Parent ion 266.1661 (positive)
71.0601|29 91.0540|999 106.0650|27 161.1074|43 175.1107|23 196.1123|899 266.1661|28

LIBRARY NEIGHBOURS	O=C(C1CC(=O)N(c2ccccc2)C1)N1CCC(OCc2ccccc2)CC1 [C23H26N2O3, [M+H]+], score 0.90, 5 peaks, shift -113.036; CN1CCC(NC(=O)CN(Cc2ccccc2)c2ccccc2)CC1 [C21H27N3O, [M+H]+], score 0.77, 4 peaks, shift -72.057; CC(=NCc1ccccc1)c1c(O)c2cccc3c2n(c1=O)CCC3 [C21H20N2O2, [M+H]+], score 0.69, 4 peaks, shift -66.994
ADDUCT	[M+H]+
CANDIDATE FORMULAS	C14H20FN3O (-0.8 ppm), C16H24ClN (-3.4 ppm), C17H19N3 (+3.5 ppm), C7H17F2N9 (+5.0 ppm)
FORMULA	C17H19N3
DIAGNOSTIC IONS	91.0540 = benzyl/tropylium
NAME	antazoline
SMILES	c1ccc(CN(CC2=NCCN2)c2ccccc2)cc1
INSTRUMENT	Orbitrap ID-X
COLLISION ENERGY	30% (normalized)
